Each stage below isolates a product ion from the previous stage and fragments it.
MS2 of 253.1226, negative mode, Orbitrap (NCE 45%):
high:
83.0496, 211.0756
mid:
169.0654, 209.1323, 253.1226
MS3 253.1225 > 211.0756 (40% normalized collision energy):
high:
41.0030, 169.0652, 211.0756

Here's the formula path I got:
C17H17O2- -(C3H6)-> C14H11O2-
adduct	[M-H]-
formula	C17H18O2
class	Phenylpropanoids and polyketides > Stilbenes
np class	Shikimates and Phenylpropanoids > Stilbenoids > Monomeric stilbenes
smiles	CC(C)c1c(O)cc(C=Cc2ccccc2)cc1O
name	Benvitimod
